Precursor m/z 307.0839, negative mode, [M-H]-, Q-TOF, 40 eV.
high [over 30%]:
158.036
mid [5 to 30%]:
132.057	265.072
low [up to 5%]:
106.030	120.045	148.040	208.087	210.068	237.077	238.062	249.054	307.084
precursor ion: C16H11N4O3-
formula: C16H12N4O3
smiles: O=C1COc2cc(C(=O)Nc3nc4ccccc4[nH]3)ccc2N1
name: N-(1H-1,3-benzodiazol-2-yl)-3-oxo-3,4-dihydro-2H-1,4-benzoxazine-7-carboxamide
